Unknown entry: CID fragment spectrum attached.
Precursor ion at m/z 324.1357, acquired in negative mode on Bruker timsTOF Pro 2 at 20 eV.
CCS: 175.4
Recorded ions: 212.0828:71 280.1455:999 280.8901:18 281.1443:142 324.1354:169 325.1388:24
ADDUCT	[M-H]-
NEUTRAL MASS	325.1426
PRECURSOR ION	C18H18N3O3-
FRAGMENTS	280.1455 C17H18N3O-, 212.0828 C12H10N3O-
NEUTRAL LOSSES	CO2 (carbon dioxide) to 280.1455
FORMULA	C18H19N3O3
RDBE	11
GROUPS	lactone; amide; benzene ring; pyrazole
SMILES	O=C1OC(C(=O)Nc2ccnn2C2CCCC2)Cc2ccccc21
NAME	N-(1-cyclopentyl-1H-pyrazol-5-yl)-1-oxo-3,4-dihydro-1H-2-benzopyran-3-carboxamide
